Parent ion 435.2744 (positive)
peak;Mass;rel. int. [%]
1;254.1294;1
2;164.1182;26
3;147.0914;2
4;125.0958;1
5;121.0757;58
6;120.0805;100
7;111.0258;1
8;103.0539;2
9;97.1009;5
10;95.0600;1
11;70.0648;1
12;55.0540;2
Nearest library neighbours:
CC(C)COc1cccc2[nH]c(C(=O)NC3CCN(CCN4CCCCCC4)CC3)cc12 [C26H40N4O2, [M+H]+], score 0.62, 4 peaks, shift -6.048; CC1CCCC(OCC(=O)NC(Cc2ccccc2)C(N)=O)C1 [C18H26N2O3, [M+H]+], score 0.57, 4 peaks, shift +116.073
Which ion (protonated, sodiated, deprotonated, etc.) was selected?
[M+H]+
What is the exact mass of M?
434.2682
What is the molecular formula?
C26H34N4O2
Assign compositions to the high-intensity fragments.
164.1182 C9H14N3+; 121.0757 C7H9N2+; 120.0805 C8H10N+; 97.1009 C7H13+
Which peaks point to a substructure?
120.0805 = phenylalanine immonium
What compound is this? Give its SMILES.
O=C(CC1CCCCC1)NC(Cc1ccccc1)C(=O)N1CCN(c2ccccn2)CC1
Chemical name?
2-CYCLOHEXYL-N-{1-OXO-3-PHENYL-1-[4-(PYRIDIN-2-YL)PIPERAZIN-1-YL]PROPAN-2-YL}ACETAMIDE
Instrument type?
Orbitrap ID-X
CE:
NCE 60
